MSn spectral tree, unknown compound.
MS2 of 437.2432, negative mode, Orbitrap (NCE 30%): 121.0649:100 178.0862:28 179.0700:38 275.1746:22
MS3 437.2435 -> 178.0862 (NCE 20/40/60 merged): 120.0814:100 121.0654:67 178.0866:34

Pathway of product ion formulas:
C26H33N2O4- -(C16H21NO2)-> C10H12NO2-
Adduct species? [M-H]-. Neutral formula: C26H34N2O4. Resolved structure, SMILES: Cc1ccc(C)cc1OCC(=O)NC1CCCCC1NC(=O)COc1cc(C)ccc1C.
